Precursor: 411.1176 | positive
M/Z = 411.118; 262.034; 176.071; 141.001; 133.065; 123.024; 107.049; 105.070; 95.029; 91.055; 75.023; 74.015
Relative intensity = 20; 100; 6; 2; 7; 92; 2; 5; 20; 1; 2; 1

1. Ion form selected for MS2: [M+H]+
2. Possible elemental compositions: C22H19FN2O3S (+0.7 ppm), C27H16F2O2 (-3.7 ppm), C17H15ClN10O (-3.8 ppm); 226 CHNOPSFCl formulas within 10 ppm
3. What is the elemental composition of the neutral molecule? C22H19FN2O3S
4. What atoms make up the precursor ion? C22H20FN2O3S+
5. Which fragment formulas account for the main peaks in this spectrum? 262.034 C13H9FNO2S+, 176.071 C10H10NO2+, 133.065 C9H9O+, 123.024 C7H4FO+, 105.070 C8H9+, 95.029 C6H4F+
6. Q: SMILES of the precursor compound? Cc1cc(NC(=O)c2cccc(F)c2)sc1C(=O)N1CCOc2ccccc2C1
7. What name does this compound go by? 3-fluoro-N-[4-methyl-5-(2,3,4,5-tetrahydro-1,4-benzoxazepine-4-carbonyl)thiophen-2-yl]benzamide
8. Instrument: Bruker timsTOF Pro 2
9. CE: stepped 20/40/60 eV
10. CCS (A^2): 200.6
